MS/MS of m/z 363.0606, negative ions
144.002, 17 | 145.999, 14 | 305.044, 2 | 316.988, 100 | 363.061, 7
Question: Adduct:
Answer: [M+Cl]-
Question: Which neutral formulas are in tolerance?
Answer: C19H14F2O3 (+0.3 ppm), C14H20N2O3S2 (-1.0 ppm), C11H18F2N2O5S (+2.3 ppm), C13H20Cl2F2N2O (-2.7 ppm), C13H15F2N4O2P (+3.4 ppm); 36 CHNOPSFCl formulas within 5 ppm
Question: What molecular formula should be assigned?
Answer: C14H20N2O3S2
Question: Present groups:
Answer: amide; sulfonamide; piperidine; thiophene
Question: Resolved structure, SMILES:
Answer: O=C(NCC1CCN(S(=O)(=O)C2CC2)CC1)c1ccsc1
Question: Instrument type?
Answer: Orbitrap ID-X
Question: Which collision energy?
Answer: 15% (normalized)
